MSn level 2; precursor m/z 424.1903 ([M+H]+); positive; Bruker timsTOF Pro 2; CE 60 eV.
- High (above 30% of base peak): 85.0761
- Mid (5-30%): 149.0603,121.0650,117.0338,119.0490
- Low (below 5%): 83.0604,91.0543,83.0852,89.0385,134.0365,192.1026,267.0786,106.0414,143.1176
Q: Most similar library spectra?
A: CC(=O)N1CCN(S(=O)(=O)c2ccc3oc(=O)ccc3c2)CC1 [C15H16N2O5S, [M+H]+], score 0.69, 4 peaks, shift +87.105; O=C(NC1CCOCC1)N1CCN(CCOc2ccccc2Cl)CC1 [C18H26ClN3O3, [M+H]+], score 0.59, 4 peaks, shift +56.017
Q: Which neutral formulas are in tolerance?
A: C20H29N3O5S (+0.5 ppm), C21H25N7OS (-2.6 ppm), C16H30F5N3S2 (+6.8 ppm), C17H33N3O5S2 (-7.4 ppm), C15H27F2N7O3S (-8.0 ppm); 126 CHNOPSFCl formulas within 10 ppm
Q: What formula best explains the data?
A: C20H29N3O5S
Q: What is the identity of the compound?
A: methyl 3-{[4-(cyclohexylcarbamoyl)piperazin-1-yl]sulfonyl}-4-methylbenzoate
Q: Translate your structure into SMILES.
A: C(=O)(OC)c1ccc(C)c(S(=O)(=O)N2CCN(C(=O)NC3CCCCC3)CC2)c1
